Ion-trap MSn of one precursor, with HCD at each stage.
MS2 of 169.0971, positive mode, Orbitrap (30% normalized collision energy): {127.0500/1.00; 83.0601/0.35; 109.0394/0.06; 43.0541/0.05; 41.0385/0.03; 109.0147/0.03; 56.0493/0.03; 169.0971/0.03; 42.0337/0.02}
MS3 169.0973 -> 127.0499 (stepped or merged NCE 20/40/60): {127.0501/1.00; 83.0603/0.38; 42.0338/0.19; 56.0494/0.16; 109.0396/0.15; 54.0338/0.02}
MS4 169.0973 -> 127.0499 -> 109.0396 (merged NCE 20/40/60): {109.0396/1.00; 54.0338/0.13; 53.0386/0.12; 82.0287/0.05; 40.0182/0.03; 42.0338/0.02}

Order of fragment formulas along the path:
C8H13N2O2+ -(C3H6)-> C5H7N2O2+ -(H2O)-> C5H5N2O+
In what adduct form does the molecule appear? [M+H]+
Elemental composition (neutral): C8H12N2O2
Q: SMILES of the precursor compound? CC(C)n1cc(C(=O)O)c(C)n1
